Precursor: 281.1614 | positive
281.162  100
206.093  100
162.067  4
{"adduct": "[M+H]+", "formula": "C13H20N4O3", "groups": "alcohol; urea; pyridine; morpholine", "smiles": "CC(O)CNC(=O)Nc1ccc(N2CCOCC2)nc1", "instrument": "Bruker timsTOF Pro 2", "collision_energy": "20 eV", "ccs": "170.3"}
